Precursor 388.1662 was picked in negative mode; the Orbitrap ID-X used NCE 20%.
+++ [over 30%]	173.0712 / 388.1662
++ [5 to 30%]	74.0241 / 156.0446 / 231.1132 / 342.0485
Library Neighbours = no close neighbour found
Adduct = [M-H]-
Neutral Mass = 389.1739
Formula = C23H23N3O3
Precursor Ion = C23H22N3O3-
Smiles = O=C1COCC(CC2CN(C(=O)Cn3ccc4ccccc43)c3ccccc32)N1
